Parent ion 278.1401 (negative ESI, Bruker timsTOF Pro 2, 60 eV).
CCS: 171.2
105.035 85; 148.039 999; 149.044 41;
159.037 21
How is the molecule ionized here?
[M-H]-
Formula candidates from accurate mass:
C15H21NO4 (+1.1 ppm), C8H21N7O2S (-1.3 ppm), C8H18F5N5 (-3.1 ppm), C16H17N5 (-3.7 ppm), C13H26FNS2 (-6.1 ppm); 13 CHNOPSFCl formulas within 10 ppm
Based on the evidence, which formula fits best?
C15H21NO4
What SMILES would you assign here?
CCCC(=O)Nc1ccc(C)c(OC(C)C(=O)OC)c1
